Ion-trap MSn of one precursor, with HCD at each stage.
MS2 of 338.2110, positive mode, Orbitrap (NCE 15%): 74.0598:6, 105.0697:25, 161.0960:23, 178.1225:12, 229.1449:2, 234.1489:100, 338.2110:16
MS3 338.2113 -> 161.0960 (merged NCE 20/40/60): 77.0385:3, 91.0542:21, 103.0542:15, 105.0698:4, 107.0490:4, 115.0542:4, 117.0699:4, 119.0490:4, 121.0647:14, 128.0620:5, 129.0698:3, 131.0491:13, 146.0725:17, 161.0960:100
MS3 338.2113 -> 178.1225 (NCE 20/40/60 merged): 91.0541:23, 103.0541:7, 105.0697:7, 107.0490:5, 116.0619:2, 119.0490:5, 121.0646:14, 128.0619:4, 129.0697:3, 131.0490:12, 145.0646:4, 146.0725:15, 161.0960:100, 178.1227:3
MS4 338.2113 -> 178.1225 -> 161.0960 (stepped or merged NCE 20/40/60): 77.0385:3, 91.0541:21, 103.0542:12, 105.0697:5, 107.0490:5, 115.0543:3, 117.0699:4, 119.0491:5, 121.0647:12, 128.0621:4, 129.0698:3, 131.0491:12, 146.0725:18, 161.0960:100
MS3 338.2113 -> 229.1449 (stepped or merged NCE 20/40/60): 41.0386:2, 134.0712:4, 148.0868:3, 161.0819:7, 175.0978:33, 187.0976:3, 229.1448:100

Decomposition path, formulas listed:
C22H28NO2+ -(C11H15NO)-> C11H13O+
C22H28NO2+ -(C11H12O)-> C11H16NO+ -(H3N)-> C11H13O+
C22H28NO2+ -(C7H9O)-> C15H19NO+
Precursor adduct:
[M+H]+
Which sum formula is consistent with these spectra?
C22H27NO2
Elucidated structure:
c1ccccc1C(C)N(C(=O)CC)C1CCc2c(cccc2OC)C1
